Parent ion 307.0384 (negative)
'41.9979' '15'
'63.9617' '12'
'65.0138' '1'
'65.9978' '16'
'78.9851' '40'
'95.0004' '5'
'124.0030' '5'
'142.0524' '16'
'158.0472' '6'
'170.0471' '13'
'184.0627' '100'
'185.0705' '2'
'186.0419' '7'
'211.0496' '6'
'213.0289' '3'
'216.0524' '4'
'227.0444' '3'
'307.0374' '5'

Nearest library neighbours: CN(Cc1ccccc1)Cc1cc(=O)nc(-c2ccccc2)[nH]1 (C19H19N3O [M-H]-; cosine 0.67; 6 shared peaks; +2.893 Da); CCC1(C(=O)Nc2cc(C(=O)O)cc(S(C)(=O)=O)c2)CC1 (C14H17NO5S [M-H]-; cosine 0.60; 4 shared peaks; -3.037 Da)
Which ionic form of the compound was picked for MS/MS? [M-H]-
MolecularFormula: C13H12N2O5S
Propose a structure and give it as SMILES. COC(=O)c1c(S(C)(=O)=O)[nH]c(-c2ccccc2)nc1=O
Instrument: Orbitrap ID-X
Which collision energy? NCE 45%
